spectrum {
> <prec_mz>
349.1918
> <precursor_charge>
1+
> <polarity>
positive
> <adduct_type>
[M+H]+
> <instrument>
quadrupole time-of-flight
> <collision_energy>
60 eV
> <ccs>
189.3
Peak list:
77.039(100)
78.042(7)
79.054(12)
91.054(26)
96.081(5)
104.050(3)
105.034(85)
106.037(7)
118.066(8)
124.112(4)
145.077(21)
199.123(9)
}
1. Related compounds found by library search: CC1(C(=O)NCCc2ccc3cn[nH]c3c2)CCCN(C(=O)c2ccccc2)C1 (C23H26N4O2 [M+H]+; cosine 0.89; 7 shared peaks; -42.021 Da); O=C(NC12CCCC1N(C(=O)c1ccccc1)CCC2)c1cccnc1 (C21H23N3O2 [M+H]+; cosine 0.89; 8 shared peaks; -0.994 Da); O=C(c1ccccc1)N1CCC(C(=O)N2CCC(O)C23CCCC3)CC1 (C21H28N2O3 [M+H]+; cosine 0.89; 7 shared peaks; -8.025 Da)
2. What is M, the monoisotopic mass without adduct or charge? 348.1838
3. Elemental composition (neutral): C22H24N2O2
4. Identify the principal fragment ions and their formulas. 145.077 C9H9N2+, 105.034 C7H5O+, 91.054 C7H7+, 79.054 C6H7+, 77.039 C6H5+
5. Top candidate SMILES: O=C(NCC1CC2(CCC2)CN1C(=O)c1ccccc1)c1ccccc1
